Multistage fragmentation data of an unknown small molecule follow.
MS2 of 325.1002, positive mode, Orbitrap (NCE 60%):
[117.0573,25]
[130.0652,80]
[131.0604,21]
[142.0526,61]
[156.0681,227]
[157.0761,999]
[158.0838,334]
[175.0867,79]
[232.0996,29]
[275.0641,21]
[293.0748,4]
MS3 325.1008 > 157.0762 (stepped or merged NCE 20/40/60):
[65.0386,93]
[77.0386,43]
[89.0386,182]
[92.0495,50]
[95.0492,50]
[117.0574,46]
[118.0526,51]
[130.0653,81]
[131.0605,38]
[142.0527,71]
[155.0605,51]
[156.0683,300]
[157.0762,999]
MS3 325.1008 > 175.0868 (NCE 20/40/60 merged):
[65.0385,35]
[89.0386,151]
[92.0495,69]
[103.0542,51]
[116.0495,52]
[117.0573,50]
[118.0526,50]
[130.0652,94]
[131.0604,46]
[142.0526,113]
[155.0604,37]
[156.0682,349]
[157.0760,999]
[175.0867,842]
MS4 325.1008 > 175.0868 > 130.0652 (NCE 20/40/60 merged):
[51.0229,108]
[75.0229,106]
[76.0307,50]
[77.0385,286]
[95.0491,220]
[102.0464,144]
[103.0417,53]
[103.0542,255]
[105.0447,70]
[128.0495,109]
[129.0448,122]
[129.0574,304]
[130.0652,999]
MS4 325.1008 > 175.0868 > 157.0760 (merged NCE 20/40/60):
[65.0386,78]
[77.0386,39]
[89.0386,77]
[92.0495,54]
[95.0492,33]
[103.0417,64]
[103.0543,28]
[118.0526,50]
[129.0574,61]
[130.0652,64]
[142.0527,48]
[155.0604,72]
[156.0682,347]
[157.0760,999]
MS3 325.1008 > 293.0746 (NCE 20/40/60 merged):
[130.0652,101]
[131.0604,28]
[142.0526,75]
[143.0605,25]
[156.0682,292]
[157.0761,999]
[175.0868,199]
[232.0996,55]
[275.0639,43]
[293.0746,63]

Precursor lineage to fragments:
C18H17N2O2S+ -(C8H8O2S)-> C10H9N2+
C18H17N2O2S+ -(CH4O)-> C17H13N2OS+
Adduct	[M+H]+
Formula	C18H16N2O2S
Smiles	COC(=O)c1ccccc1SCc1nc2ccccc2nc1C
